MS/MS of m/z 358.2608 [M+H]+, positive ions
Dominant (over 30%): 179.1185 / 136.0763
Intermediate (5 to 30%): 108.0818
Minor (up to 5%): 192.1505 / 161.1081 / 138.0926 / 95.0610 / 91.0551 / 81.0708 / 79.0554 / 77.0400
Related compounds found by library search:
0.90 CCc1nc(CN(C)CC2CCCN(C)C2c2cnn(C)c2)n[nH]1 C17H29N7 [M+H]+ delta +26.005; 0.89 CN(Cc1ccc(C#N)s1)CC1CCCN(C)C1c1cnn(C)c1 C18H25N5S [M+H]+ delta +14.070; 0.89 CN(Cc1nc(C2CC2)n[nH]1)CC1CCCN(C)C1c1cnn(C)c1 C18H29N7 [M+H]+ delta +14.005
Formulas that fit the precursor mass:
C20H31N5O (+1.9 ppm), C20H39NS2 (+3.2 ppm), C14H33F2N5O3 (-4.5 ppm), C17H35N5OS (-7.6 ppm); 12 CHNOPSFCl formulas within 10 ppm
Anyone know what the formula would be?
C20H31N5O
Which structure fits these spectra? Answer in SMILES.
n1oc2c(c1CN(C)CC1CCCN(C)C1c1ccnn1C)CCCC2
Instrument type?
Bruker timsTOF Pro 2
Which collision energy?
40 eV
CCS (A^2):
187.3
